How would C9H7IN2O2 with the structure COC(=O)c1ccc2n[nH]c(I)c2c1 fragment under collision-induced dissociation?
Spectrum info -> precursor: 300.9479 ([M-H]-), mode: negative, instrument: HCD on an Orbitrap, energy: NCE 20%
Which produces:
strong (>30%): 300.9488
medium (5-30%): 174.0436 126.9051
weak (<5%): 173.0360
